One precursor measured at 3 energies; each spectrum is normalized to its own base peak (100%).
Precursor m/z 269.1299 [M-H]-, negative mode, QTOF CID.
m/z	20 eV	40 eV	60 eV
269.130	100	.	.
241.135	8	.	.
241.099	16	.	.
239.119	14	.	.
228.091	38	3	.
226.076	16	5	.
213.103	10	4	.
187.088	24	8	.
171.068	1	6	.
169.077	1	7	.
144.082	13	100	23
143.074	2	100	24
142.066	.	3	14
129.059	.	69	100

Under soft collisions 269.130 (C16H17N2O2-) leads; under hard collisions 129.059 (C9H7N-) leads.
Annotated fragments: 241.099 C14H13N2O2-; 239.119 C15H15N2O-; 228.091 C13H12N2O2-; 226.076 C13H10N2O2-; 187.088 C11H11N2O-; 144.082 C10H10N-; 143.074 C10H9N-; 142.066 C10H8N-. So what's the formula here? C16H18N2O2. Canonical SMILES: CCc1cccc2[nH]c(C(=O)NC34COCC3C4)cc12.
